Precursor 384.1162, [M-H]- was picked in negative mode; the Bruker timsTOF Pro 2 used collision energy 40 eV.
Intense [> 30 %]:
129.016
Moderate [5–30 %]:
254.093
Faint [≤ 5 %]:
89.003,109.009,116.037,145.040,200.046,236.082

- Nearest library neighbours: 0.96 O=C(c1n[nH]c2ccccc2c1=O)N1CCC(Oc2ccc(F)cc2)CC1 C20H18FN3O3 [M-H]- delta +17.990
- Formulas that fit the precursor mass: C20H17F2N3O3 (-0.8 ppm), C11H20FN5O9 (-2.7 ppm), C14H20ClN7O4 (-7.9 ppm), C21H15F4N3 (+8.5 ppm); 122 CHNOPSFCl formulas within 10 ppm
- Which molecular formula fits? C20H17F2N3O3
- Major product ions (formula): 254.093 C14H12N3O2-, 200.046 C10H6N3O2-, 129.016 C6H3F2O-, 89.003 C6HO-
- Give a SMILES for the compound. c1(OC2CCN(C(=O)c3n[nH]c4ccccc4c3=O)CC2)ccc(F)cc1F
- Compound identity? 3-[4-(2,4-difluorophenoxy)piperidine-1-carbonyl]-1,4-dihydrocinnolin-4-one
